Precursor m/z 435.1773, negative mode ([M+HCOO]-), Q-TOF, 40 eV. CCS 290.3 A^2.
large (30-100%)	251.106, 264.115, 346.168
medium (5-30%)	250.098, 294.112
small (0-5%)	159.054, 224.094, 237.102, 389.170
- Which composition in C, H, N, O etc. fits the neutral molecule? C21H22N6O2
- Write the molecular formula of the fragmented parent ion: C22H23N6O4-
- For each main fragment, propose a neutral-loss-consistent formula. 389.170 C21H21N6O2-, 346.168 C20H20N5O-, 264.115 C16H14N3O-, 250.098 C15H12N3O-, 237.102 C15H13N2O-
- Which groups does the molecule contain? amide, aniline nitrogen, urea, benzene ring, imidazole
- Identified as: 6-(4-{[(1-methyl-1H-imidazol-2-yl)methyl]amino}benzamido)-2,3-dihydro-1H-indole-1-carboxamide
- Molecular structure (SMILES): Cn1ccnc1CNc1ccc(C(=O)Nc2ccc3c(c2)N(C(N)=O)CC3)cc1
